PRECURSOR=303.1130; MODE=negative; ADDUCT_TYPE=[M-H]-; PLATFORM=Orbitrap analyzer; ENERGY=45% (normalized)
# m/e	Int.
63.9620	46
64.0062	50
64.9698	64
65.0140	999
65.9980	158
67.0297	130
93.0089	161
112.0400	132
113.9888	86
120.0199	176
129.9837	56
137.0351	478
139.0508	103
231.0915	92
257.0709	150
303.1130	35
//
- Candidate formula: C11H20N4O4S
- Top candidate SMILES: CCOC(=O)c1cn[nH]c1S(=O)(=O)NCCN(C)CC
